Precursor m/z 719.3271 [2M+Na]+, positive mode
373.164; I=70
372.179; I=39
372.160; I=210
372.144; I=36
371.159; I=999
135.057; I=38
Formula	C19H20N6O
Rdbe	13
Groups	amide, benzene ring, pyrazole
Smiles	O=C(Nc1cccc(CNc2cncc(-n3cccn3)n2)c1)C1CCC1
Instrument	Bruker timsTOF Pro 2
Collision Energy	60 eV
Ccs	254.3
